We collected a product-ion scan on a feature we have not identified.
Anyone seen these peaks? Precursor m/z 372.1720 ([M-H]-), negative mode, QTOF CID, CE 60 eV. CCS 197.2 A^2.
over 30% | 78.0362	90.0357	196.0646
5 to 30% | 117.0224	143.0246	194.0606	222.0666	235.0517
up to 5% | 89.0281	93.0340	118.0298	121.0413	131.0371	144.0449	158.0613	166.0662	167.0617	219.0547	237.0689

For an [M-H]- ion, the uncharged species has mass 372.1720 + 1.0073 = 373.1793 Da.
formula_candidates=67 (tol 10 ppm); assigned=C23H23N3O2; error=+0.7 ppm; rdbe=14
So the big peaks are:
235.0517 C14H7N2O2-, loss of C9H15N
222.0666 C13H8N3O-, loss of C10H14O
196.0646 C12H8N2O-, loss of C11H14NO
90.0357 C6H4N-, loss of C17H18N2O2
78.0362 C5H4N-, loss of C18H18N2O2
The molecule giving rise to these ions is CCCCN(C(=O)c1cccc(NC(=O)c2ccncc2)c1)c1ccccc1 (C23H23N3O2).
